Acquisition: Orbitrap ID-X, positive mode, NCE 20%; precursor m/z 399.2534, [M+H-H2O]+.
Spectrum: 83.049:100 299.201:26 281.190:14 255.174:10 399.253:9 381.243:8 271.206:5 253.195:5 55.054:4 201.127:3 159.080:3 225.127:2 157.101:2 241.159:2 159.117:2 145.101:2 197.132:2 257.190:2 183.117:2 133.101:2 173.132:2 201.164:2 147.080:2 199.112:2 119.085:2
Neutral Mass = 416.2563
Precursor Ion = C25H35O4+
Neutral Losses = H2O (water) to 381.243
Formula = C25H36O5
Rdbe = 8
Np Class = Terpenoids / Sesquiterpenoids
Groups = ester, ketone, alcohol, prenyl
Name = vibsanin B
Smiles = CC(C)=CCCC1(C)C=CC(OC(=O)C=C(C)C)C(C)(O)C=CC(=O)C(CO)=CC1
Reported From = Viburnum odoratissimum, Viburnum suspensum
